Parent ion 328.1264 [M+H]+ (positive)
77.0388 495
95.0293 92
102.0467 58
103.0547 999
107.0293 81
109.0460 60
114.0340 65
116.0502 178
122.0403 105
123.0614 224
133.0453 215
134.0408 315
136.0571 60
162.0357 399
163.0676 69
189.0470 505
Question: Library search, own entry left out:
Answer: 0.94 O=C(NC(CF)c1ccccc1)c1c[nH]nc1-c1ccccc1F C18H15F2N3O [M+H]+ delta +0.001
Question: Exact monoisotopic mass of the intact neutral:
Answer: 327.1183
Question: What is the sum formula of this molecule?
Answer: C18H15F2N3O
Question: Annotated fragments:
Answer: 189.0470 C10H6FN2O+, 122.0403 C7H5FN+, 103.0547 C8H7+, 95.0293 C6H4F+, 77.0388 C6H5+
Question: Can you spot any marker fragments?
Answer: 77.0388 = phenyl
Question: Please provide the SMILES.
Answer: CC(NC(=O)c1c[nH]nc1-c1ccccc1F)c1cccc(F)c1
Question: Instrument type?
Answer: Bruker timsTOF Pro 2
Question: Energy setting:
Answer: 60 eV
Question: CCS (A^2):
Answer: 171.8
